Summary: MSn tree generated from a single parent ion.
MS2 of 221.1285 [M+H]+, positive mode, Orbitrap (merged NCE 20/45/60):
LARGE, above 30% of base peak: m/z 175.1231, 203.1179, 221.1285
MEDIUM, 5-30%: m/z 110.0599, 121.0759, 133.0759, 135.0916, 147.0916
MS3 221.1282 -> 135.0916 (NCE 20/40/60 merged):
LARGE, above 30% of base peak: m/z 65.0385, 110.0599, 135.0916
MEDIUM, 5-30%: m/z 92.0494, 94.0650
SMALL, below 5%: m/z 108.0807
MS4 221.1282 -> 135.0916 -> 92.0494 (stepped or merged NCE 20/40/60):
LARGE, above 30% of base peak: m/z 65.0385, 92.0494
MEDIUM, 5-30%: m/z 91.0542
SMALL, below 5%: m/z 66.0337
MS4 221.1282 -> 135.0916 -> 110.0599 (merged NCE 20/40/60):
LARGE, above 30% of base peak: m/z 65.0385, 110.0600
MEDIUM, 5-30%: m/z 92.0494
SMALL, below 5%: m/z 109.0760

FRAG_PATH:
C12H17N2O2+ -(C4H6O2)-> C8H11N2+ -(C2H5N)-> C6H6N+
- Which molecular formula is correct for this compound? C12H16N2O2
- Write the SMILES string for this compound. Cc1ccc(N2CCCC(C(=O)O)C2)nc1
- What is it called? 1-(5-METHYLPYRIDIN-2-YL)PIPERIDINE-3-CARBOXYLIC ACID
